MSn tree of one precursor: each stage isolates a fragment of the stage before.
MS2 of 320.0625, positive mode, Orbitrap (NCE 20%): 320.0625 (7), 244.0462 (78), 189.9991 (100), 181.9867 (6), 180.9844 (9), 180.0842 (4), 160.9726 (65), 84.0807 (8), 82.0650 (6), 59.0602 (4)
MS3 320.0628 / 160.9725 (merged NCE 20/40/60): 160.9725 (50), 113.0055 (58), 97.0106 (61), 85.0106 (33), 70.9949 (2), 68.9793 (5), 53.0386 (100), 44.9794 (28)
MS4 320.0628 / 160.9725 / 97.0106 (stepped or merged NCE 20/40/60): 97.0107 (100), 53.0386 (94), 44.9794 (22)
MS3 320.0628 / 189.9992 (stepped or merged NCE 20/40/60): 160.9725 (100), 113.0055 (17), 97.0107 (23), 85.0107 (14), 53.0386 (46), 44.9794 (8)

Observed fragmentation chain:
C12H18NO5S2+, minus C7H13NO3 gives C5H5O2S2+, minus O2S gives C5H5S+
C12H18NO5S2+, minus C6H10O3 gives C6H8NO2S2+
Q: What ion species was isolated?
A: [M+H]+
Q: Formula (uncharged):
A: C12H17NO5S2
Q: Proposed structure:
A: Cc1ccsc1S(=O)(=O)N1CCC(OCC(=O)O)CC1
